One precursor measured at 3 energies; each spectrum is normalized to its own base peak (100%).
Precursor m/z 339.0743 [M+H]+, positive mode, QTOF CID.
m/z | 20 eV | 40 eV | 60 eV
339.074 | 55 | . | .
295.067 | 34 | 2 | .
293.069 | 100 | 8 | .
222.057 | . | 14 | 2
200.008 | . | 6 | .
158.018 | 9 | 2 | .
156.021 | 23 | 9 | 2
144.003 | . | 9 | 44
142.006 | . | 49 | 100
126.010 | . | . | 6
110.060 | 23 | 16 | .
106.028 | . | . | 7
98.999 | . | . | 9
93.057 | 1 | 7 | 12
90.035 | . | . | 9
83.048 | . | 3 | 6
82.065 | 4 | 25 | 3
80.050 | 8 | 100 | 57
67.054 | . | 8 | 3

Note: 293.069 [C14H14ClN2O3+] is the top peak at low CE, replaced by 142.006 [C6H5ClNO+] once the energy is high.
Fragments: 293.069 C14H14ClN2O3+; 156.021 C7H7ClNO+; 142.006 C6H5ClNO+; 110.060 C6H8NO+; 93.057 C6H7N+; 82.065 C5H8N+; 80.050 C5H6N+
Formula: C15H15ClN2O5
Smiles: N#CC1(C(=O)Nc2ccc(OCC(=O)O)c(Cl)c2)CCOCC1
Name: 2-[2-chloro-4-(4-cyanooxane-4-amido)phenoxy]acetic acid
